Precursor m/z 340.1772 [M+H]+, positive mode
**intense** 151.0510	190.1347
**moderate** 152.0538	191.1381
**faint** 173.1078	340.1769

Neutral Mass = 339.1695
Candidate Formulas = C18H21N5O2 (+1.2 ppm), C13H22ClN9 (+3.7 ppm), C11H26FN7S2 (+7.1 ppm), C10H22FN7O5 (+9.7 ppm); 33 CHNOPSFCl formulas within 10 ppm
Formula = C18H21N5O2
Precursor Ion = C18H22N5O2+
Fragments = 190.1347 C11H16N3+; 173.1078 C11H13N2+; 151.0510 C7H7N2O2+
Smiles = COc1cncc(NC(=O)N2Cc3cccnc3N3CCCC3C2)c1
Name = (6R)-N-(5-methoxypyridin-3-yl)-2,8,14-triazatricyclo[8.4.0.0,2,6]tetradeca-1(14),10,12-triene-8-carboxamide
Instrument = Bruker timsTOF Pro 2
Collision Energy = 20 eV
Ccs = 179.4
